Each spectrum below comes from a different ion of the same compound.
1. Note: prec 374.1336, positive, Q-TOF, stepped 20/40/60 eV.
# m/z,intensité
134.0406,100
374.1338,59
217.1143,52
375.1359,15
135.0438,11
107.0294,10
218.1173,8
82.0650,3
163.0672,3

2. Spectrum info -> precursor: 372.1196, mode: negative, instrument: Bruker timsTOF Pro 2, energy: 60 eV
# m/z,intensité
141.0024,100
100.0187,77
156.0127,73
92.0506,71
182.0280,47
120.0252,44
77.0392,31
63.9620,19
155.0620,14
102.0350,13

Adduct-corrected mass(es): 373.1263 from 374.1336 as [M+H]+, 373.1269 from 372.1196 as [M-H]-.
- Which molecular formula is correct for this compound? C19H20FN3O2S
- Which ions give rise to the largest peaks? from the [M+H]+ precursor, 217.1143 C13H14FN2+; 163.0672 C9H8FN2+; 134.0406 C8H5FN+; 107.0294 C7H4F+; 82.0650 C5H8N+
- Tentative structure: c1cc(CN2CCC(NS(=O)(=O)c3ccccc3)CC2)c(F)cc1C#N
